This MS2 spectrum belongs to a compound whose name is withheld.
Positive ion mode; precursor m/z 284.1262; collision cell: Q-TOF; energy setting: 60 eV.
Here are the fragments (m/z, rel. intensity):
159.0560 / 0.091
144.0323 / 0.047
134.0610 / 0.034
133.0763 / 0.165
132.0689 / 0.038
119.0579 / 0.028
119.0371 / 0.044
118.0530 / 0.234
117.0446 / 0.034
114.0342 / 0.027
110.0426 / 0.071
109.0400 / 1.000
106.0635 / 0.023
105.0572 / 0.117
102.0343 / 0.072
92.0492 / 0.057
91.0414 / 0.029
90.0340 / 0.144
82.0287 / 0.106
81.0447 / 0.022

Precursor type [M+H]+; M(neutral) = 284.1262 - 1.0073 = 283.1189 Da.
There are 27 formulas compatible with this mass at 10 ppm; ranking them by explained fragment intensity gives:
C10H14FN7O2 -1.3 ppm, 95%
C13H13N7O +2.7 ppm, 95%
C11H18N5O2P -3.1 ppm, 95%
Tied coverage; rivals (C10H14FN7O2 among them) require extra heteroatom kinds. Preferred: C13H13N7O, +2.7 ppm, RDBE 11.
The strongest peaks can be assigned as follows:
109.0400 C5H5N2O+, loss of C8H9N5
102.0343 C7H4N+, loss of C6H10N6O
92.0492 C6H6N+, loss of C7H8N6O
90.0340 C6H4N+, loss of C7H10N6O
It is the C13H13N7O compound drawn as c1nn(C)cc1C(=O)Nc1cccc(-c2nnnn2C)c1.
